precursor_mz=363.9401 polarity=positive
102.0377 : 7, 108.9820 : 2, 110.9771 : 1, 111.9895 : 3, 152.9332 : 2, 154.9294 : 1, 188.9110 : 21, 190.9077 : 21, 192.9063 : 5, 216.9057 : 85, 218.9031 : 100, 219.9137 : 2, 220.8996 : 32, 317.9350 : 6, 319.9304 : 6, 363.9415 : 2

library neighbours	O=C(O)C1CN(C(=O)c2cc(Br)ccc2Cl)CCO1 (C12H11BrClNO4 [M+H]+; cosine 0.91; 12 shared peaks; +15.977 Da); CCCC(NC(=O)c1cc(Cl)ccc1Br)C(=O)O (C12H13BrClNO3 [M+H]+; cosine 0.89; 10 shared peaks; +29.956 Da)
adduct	[M+H]+
neutral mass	362.9332
formula	C12H11BrClNO3S
fragments	317.9350 C11H10BrClNOS+; 216.9057 C7H3BrClO+; 188.9110 C6H3BrCl+; 102.0377 C4H8NS+
groups	carboxylic acid, amide, thioether, benzene ring, aryl chloride, aryl bromide
name	3-(4-bromo-2-chlorobenzamido)thiolane-3-carboxylic acid
smiles	O=C(NC1(C(=O)O)CCSC1)c1ccc(Br)cc1Cl
instrument	Bruker timsTOF Pro 2
collision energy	stepped 20/40/60 eV
ccs	166.3
